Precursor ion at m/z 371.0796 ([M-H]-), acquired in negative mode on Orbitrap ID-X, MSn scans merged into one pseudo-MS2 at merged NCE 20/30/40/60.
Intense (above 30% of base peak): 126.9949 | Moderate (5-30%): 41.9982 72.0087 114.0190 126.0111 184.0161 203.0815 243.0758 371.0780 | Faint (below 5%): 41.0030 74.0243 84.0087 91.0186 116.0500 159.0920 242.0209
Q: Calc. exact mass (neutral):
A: 372.0877
Q: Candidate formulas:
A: C7H17ClF4N8OS (-0.5 ppm), C19H17ClN2O4 (-2.2 ppm), C11H14FN8O4P (+2.4 ppm), C19H20Cl2F2O (+2.6 ppm), C11H19Cl2FN6O3 (-2.9 ppm); 75 CHNOPSFCl formulas within 5 ppm
Q: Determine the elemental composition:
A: C19H17ClN2O4
Q: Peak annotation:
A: 243.0758 C13H11N2O3-; 184.0161 C8H7ClNO2-; 126.9949 C6H4ClO-; 114.0190 C4H4NO3-; 41.9982 CNO-
Q: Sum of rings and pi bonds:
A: 12
Q: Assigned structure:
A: O=C(COc1ccc(Cl)cc1)NC(Cc1c[nH]c2ccccc12)C(=O)O
